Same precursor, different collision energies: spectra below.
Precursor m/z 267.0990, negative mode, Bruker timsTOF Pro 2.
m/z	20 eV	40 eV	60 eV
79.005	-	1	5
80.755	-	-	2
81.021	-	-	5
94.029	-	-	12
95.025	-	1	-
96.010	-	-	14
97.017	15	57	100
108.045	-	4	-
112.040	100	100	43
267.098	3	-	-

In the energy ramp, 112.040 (C5H6NO2-) starts as the base peak and 97.017 (C4H3NO2-) ends as it.
What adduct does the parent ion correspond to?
[M-H]-
Top-ranked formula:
C12H16N2O5
Enter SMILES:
OC(=O)C(C)N(C(=O)c1cc(COC)on1)C1CC1
What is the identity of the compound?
2-{N-cyclopropyl-1-[5-(methoxymethyl)-1,2-oxazol-3-yl]formamido}propanoic acid
